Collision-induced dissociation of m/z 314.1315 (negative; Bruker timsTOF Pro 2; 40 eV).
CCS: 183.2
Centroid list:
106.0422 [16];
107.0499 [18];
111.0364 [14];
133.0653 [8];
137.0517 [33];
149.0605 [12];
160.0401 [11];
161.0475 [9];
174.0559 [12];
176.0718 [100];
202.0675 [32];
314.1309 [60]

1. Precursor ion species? [M-H]-
2. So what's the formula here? C17H18FN3O2
3. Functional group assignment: amide; phenol; aniline nitrogen; benzene ring; pyridine; piperazine; aryl fluoride
4. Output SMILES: Cc1ccc(C(=O)N2CCN(c3ccc(F)cn3)CC2)cc1O
5. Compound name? 5-[4-(5-fluoropyridin-2-yl)piperazine-1-carbonyl]-2-methylphenol
